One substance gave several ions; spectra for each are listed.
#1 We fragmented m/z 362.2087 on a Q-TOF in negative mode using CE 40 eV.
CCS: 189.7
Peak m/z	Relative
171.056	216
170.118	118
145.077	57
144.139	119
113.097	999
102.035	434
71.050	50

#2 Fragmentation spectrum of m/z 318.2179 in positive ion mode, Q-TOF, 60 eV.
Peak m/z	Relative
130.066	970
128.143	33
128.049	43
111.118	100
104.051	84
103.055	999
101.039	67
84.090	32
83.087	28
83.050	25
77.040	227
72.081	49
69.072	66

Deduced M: 317.2105 from 362.2087 as [M+HCOO]-, 317.2106 from 318.2179 as [M+H]+.
Q: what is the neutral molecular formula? C18H27N3O2
Annotate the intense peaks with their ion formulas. from the [M+HCOO]- precursor, 171.056 C10H7N2O-, 170.118 C9H16NO2-, 144.139 C8H18NO-, 113.097 C7H13O-, 102.035 C7H4N-
Q: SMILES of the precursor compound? C(=O)(NCC(C)(C)C(O)C(C)C)NC(C)c1cccc(C#N)c1
